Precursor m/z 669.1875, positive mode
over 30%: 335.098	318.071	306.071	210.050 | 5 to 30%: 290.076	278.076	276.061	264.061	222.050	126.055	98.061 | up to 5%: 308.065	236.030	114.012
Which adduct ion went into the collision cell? [2M+H]+. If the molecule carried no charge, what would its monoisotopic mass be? 334.0900. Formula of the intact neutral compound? C15H15FN4O2S. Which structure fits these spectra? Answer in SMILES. O=C1CCC(C(=O)Nc2nnc(Cc3ccc(F)cc3)s2)CN1. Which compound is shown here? N-{5-[(4-fluorophenyl)methyl]-1,3,4-thiadiazol-2-yl}-6-oxopiperidine-3-carboxamide. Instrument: Bruker timsTOF Pro 2. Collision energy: 60 eV. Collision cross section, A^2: 241.3.
